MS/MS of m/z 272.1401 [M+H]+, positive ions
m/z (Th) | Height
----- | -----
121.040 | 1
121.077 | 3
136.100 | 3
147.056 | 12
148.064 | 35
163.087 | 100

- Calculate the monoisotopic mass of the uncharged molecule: 271.1321
- Assigned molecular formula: C15H17N3O2
- What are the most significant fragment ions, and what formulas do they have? 163.087 C9H11N2O+, 148.064 C8H8N2O+, 147.056 C8H7N2O+
- Which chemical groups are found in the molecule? amide, pyridine
- What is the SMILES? CC(C)c1ccc(NC(=O)c2cc(C3CC3)on2)cn1
- Compound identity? 5-cyclopropyl-N-[6-(propan-2-yl)pyridin-3-yl]-1,2-oxazole-3-carboxamide
- Instrument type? Bruker timsTOF Pro 2
- Which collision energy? 40 eV
- Collision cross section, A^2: 170.1
